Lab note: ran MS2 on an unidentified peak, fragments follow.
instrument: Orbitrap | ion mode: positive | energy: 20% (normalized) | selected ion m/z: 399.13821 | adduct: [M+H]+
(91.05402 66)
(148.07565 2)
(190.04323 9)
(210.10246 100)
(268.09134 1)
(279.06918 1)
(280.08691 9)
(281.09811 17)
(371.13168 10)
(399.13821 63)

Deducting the [M+H]+ adduct from the precursor gives 399.13821 - 1.0073 = 398.1309 Da.
Exam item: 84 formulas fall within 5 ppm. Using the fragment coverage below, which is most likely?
C21H20ClFN4O -0.1 ppm, 95%
C22H18N6S -1.1 ppm, 99%
C16H17F3N6O3 -1.2 ppm, 95%
C11H23N6O8P -1.4 ppm, 91%
C12H24FN6O4PS +2.0 ppm, 96%
Assigned: C22H18N6S; ppm error -1.1; rings + double bonds 17.
Key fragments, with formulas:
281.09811 C16H15N3S+, loss of C6H4N3
190.04323 C9H8N3S+, loss of C13H11N3
91.05402 C7H7+, loss of C15H12N6S; benzyl/tropylium
Substructures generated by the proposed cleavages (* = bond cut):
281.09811 *Cc1nnc(SCc2ccccc2)n1-c1ccccc1
91.05402 *Cc1ccccc1
Annotation: c1ccc(CSc2nnc(Cn3nnc4ccccc43)n2-c2ccccc2)cc1, C22H18N6S
